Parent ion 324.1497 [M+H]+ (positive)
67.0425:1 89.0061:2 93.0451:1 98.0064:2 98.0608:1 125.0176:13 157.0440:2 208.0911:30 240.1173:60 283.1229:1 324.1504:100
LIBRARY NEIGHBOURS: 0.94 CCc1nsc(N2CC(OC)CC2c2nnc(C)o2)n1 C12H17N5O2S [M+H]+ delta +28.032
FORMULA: C14H21N5O2S
FRAGMENTS: 240.1173 C11H18N3OS+, 208.0911 C10H14N3S+, 125.0176 C5H5N2S+
SMILES: COC1CC(c2nnc(C)o2)N(c2nc(C(C)(C)C)ns2)C1
INSTRUMENT: Bruker timsTOF Pro 2
COLLISION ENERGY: stepped 20/40/60 eV
CCS: 174.4
